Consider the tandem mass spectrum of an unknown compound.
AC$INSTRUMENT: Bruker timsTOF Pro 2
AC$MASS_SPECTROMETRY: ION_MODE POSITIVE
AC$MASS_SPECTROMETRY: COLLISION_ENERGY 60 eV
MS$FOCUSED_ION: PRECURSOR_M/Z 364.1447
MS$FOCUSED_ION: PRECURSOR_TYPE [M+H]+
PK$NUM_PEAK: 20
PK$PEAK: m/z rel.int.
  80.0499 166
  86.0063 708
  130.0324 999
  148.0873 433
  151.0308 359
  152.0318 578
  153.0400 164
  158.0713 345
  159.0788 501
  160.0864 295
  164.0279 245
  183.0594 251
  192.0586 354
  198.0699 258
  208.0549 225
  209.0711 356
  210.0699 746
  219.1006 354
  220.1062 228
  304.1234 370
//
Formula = C16H21N5O3S
Groups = ester; methoxy; aniline nitrogen; morpholine; thiazole
Smiles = COC(=O)C1CCn2c(nnc2-c2sc(N3CCOCC3)nc2C)C1
